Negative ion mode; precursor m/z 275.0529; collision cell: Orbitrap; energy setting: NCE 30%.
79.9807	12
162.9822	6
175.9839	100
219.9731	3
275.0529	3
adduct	[M-H]-
neutral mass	276.0602
candidate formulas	C10H16N2O3S2 (-0.2 ppm), C9H12N2O8 (+2.9 ppm), C7H17FN2O4S2 (-4.3 ppm); 23 CHNOPSFCl formulas within 5 ppm
formula	C10H16N2O3S2
fragments	175.9839 C5H6NO2S2-; 79.9807 H2NO2S-
smiles	c1c(C(=O)NC(C)CC)sc(C)c1S(N)(=O)=O
